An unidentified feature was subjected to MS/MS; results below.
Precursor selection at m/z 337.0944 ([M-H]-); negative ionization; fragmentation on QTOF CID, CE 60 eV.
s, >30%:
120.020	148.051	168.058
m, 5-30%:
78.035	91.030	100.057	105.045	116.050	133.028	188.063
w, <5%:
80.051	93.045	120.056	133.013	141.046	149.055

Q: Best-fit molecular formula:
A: C15H16F2N4OS
Q: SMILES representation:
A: O=C(Nc1nnc(Cc2ccccc2)s1)N1CCCC1C(F)F
